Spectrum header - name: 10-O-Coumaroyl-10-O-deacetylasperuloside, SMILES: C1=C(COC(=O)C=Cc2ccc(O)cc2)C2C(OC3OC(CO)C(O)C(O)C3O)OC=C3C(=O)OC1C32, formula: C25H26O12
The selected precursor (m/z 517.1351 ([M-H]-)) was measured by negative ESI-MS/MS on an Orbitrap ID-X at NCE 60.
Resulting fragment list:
147.0448:100[C9H7O2-] 119.0500:98[C8H7O-] 163.0399:25[C9H7O3-] 145.0293:10[C9H5O2-] 59.0135:9[C2H3O2-] 117.0344:7[C8H5O-]
